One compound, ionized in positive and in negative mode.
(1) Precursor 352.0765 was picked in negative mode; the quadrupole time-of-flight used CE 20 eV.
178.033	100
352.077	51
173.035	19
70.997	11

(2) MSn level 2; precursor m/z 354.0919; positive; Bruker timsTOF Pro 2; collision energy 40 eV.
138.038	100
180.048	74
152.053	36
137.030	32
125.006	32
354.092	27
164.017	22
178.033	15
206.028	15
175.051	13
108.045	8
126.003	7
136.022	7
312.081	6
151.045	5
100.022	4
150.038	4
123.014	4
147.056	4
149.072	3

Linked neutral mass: 353.0838 from 352.0765 as [M-H]-, 353.0846 from 354.0919 as [M+H]+
Formula	C18H15N3O3S
Fragments	from the [M+H]+ precursor, 180.048 C9H10NOS+, 164.017 C8H6NOS+, 152.053 C8H10NS+, 138.038 C7H8NS+, 137.030 C7H7NS+
Smiles	Cc1ccc(-c2nc(C)c(C(=O)Nc3ccc4oc(C)nc4c3)s2)o1
Name	4-methyl-N-(2-methyl-1,3-benzoxazol-5-yl)-2-(5-methylfuran-2-yl)-1,3-thiazole-5-carboxamide
